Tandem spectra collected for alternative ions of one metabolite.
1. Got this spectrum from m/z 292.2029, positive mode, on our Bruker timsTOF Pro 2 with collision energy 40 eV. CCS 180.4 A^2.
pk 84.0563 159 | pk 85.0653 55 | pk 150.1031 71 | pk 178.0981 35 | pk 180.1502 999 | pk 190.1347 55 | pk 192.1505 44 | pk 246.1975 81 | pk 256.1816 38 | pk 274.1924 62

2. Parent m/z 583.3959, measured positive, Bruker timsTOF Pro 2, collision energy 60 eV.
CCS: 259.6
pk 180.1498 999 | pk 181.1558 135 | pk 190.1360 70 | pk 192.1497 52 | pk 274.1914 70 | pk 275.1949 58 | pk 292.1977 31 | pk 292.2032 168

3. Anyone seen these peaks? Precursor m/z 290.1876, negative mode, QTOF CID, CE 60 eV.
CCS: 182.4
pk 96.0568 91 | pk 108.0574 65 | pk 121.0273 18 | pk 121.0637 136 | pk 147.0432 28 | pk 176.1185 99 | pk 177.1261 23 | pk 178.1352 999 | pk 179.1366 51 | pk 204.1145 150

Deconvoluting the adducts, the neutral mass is 291.1956 from 292.2029 as [M+H]+, 291.1943 from 583.3959 as [2M+H]+, 291.1949 from 290.1876 as [M-H]-.
1. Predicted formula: C16H25N3O2
2. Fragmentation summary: from the [2M+H]+ precursor, 292.2032 C16H26N3O2+; 274.1914 C16H24N3O+; 192.1497 C11H18N3+; 180.1498 C10H18N3+
3. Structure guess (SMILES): O=C(Nc1cc(C2CCCCCC2)[nH]n1)C1CCOCC1
